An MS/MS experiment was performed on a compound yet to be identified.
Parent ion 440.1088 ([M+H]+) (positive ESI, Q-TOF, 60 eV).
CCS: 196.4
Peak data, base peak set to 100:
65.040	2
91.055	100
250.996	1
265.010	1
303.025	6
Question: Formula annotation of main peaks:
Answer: 303.025 C13H12BrN4+, 91.055 C7H7+
Question: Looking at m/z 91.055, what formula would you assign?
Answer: C7H7+
Question: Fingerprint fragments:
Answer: 91.055 = benzyl/tropylium
Question: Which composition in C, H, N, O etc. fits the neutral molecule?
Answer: C21H22BrN5O
Question: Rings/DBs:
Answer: 13
Question: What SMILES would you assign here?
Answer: NC(=O)C1CCN(c2nnc(-c3cccc(Br)c3)n2Cc2ccccc2)CC1
